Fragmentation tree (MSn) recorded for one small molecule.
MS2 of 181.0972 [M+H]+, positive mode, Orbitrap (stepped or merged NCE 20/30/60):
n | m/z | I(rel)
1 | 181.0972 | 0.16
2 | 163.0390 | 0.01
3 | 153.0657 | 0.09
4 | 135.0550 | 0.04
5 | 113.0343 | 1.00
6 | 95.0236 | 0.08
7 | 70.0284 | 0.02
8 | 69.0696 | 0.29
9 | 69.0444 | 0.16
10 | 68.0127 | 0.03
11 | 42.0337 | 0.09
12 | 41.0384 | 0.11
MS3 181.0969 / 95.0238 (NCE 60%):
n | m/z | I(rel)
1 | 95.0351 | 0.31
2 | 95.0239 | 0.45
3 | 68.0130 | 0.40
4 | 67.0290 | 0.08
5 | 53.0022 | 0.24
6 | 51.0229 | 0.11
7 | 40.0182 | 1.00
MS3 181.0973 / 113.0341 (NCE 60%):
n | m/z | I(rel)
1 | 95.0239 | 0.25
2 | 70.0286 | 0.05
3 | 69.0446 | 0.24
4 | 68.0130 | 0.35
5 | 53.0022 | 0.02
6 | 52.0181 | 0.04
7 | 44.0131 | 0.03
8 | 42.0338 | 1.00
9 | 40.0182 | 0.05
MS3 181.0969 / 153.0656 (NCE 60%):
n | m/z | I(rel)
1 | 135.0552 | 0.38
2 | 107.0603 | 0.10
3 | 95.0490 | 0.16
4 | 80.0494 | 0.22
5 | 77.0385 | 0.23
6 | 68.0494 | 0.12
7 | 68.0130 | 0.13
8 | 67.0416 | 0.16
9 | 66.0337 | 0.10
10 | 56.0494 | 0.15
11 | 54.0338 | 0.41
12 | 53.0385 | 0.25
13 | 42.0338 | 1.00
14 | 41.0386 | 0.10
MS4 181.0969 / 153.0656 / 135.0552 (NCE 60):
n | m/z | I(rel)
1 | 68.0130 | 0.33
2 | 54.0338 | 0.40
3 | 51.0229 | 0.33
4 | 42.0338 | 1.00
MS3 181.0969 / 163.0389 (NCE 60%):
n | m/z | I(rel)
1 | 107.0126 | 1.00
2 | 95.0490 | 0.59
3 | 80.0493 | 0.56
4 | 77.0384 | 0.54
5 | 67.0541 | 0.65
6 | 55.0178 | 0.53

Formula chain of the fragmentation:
C9H13N2O2+, minus C5H10O gives C4H3N2O+
C9H13N2O2+, minus C5H8 gives C4H5N2O2+
C9H13N2O2+, minus C2H4 gives C7H9N2O2+, minus H2O gives C7H7N2O+
Q: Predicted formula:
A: C9H12N2O2
Q: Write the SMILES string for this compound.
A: O=C(O)c1cnn(C2CCCC2)c1
